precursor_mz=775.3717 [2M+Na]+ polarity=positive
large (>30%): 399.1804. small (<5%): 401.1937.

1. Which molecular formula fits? C22H24N4O2
2. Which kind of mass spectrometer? Bruker timsTOF Pro 2
3. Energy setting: 40 eV
4. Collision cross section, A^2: 276.6
